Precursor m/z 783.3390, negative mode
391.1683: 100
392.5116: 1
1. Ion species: [2M-H]-
2. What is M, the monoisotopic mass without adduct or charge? 392.1736
3. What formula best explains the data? C23H24N2O4
4. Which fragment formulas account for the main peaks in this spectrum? 391.1683 C23H23N2O4-
5. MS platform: Bruker timsTOF Pro 2
6. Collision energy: 20 eV
7. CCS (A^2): 271.1
